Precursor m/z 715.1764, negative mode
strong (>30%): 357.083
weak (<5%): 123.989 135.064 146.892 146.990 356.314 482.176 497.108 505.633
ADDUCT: [2M-H]-
FORMULA: C14H16F2N4O3S
INSTRUMENT: Bruker timsTOF Pro 2
COLLISION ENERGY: 20 eV
CCS: 230.8
